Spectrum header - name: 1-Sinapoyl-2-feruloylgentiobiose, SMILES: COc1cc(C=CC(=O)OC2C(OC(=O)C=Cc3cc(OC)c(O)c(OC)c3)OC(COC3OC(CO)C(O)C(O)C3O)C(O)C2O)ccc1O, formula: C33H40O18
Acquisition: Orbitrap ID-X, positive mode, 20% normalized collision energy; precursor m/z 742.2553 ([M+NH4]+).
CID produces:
177.0550 [69] (C10H9O3+)
207.0654 [100] (C11H11O4+)
225.0765 [3] (C11H13O5+)
339.1076 [64] (C16H19O8+)
369.1186 [21] (C17H21O9+)
387.1301 [2] (C17H23O10+)
